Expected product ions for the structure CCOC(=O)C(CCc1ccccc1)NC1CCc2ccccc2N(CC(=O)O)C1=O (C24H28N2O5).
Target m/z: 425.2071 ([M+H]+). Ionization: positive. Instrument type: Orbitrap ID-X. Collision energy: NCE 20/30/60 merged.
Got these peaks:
mass,Rel. Int. %,ion
91.0542,48.8,C7H7+
117.0699,21.2,C9H9+
118.0651,78.9,C8H8N+
120.0811,2.8,C8H10N+
130.0653,19.3,C9H8N+
131.0730,30.3,C9H9N+
132.0808,6.3,C9H10N+
144.0809,32.0,C10H10N+
146.0965,12.3,C10H12N+
162.0915,15.3,C10H12NO+
164.0707,15.8,C9H10NO2+
190.0865,100.0,C11H12NO2+
235.1080,4.6,C12H15N2O3+
351.1703,88.6,C21H23N2O3+
425.2073,26.0,C24H29N2O5+
